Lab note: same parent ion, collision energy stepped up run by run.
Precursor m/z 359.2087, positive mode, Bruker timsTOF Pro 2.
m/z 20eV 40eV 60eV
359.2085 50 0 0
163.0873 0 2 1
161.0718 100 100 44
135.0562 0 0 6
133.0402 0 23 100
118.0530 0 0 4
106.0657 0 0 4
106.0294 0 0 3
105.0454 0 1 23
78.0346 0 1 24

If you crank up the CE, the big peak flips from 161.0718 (C9H9N2O+) to 133.0402 (C7H5N2O+).
1. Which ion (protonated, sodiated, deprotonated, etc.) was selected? [M+H]+
2. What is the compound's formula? C19H26N4O3
3. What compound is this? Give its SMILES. NC(=O)C1CCC(C2CCN(C(=O)c3ccc(N4CCC4)nc3)CC2)O1
